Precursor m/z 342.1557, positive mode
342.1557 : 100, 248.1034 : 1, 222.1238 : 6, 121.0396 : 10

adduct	[M+H]+
neutral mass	341.1488
formula	C17H19N5O3
groups	amide, pyridine, pyrimidine
smiles	CCCn1c(C(=O)Nc2cccnc2)cc2c(=O)n(C)c(=O)n(C)c21
instrument	Orbitrap ID-X
collision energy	20% (normalized)
